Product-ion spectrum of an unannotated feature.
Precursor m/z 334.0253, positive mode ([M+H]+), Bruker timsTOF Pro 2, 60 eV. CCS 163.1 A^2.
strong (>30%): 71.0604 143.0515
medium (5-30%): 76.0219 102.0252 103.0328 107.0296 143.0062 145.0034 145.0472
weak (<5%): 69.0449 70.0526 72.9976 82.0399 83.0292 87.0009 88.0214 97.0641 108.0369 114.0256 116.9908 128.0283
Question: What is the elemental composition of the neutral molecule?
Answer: C12H13ClFN3OS2
Question: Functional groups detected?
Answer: aniline nitrogen; benzene ring; aryl fluoride; aryl chloride
Question: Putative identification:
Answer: 3-{[(2-chloro-6-fluorophenyl)methanesulfinyl]methyl}-N,N-dimethyl-1,2,4-thiadiazol-5-amine
Question: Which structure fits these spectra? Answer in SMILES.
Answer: CN(C)c1nc(CS(=O)Cc2c(F)cccc2Cl)ns1
